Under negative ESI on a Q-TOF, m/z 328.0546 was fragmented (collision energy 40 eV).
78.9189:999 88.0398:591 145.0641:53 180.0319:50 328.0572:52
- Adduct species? [M-H]-
- What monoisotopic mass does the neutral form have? 329.0627
- Proposed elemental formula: C14H20BrNO3
- Best-matching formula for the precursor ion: C14H19BrNO3-
- functional_groups: amide; alcohol; methoxy; benzene ring; aryl bromide
- Candidate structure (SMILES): COCC(=O)NCC(CO)Cc1cccc(Br)c1C
